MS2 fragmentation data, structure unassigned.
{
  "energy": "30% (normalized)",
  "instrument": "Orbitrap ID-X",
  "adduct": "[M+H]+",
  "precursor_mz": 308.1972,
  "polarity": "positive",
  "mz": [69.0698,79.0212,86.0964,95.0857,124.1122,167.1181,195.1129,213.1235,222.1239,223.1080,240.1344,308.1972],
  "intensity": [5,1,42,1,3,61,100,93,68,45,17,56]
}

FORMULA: C16H25N3O3
SMILES: CC1CCCCC12NC(=O)N(CC(=O)NC1CCCC1)C2=O
